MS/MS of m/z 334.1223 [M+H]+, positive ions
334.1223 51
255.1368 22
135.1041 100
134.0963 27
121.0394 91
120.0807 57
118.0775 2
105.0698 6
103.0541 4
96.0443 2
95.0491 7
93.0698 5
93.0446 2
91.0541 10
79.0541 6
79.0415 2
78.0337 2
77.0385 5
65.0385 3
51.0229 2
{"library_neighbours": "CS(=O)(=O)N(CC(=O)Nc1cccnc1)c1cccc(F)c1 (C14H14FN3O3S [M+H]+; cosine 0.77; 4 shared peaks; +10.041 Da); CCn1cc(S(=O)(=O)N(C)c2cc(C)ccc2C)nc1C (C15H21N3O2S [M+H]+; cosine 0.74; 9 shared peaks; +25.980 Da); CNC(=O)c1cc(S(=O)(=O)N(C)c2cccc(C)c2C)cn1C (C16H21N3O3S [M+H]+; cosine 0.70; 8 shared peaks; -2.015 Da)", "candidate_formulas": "C16H19N3O3S (+0.9 ppm), C12H23F3NO2PS (+3.3 ppm), C11H19F4N3O2S (+4.8 ppm); 35 CHNOPSFCl formulas within 5 ppm", "formula": "C16H19N3O3S", "diagnostic_ions": "77.0385 = phenyl", "smiles": "Cc1ccc(C)c(N(CC(=O)Nc2cccnc2)S(C)(=O)=O)c1", "instrument": "Orbitrap ID-X, MSn scans merged into one pseudo-MS2", "collision_energy": "NCE 20/30/40/60 merged"}
